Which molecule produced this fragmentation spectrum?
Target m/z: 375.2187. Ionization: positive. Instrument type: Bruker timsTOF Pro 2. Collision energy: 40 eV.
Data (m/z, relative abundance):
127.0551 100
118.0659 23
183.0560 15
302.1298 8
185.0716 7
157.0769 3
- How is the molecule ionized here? [M+H]+
- Predicted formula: C23H26N4O
- Elucidated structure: CC(C)N(C)Cc1ccccc1CNC(=O)c1cnnc(-c2ccccc2)c1
